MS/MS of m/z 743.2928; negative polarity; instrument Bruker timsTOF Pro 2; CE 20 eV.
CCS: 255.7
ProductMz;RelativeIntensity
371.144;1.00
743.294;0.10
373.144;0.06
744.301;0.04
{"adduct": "[2M-H]-", "formula": "C20H24N2O3S", "rdbe": "10"}
